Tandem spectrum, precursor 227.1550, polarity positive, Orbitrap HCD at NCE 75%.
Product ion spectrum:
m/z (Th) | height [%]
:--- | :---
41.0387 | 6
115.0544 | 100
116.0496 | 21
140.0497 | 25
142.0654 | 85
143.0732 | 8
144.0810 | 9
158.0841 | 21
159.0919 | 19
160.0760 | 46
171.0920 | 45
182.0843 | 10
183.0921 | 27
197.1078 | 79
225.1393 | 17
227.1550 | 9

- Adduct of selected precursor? [M+H]+
- PRECURSOR_FORMULA: C15H19N2+
- Peak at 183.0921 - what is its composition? C12H11N2+
- So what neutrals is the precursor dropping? C5H11N (piperidine) to 142.0654
- Which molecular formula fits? C15H18N2
- Elucidated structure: Cc1cc(N2CCCCC2)nc2ccccc12
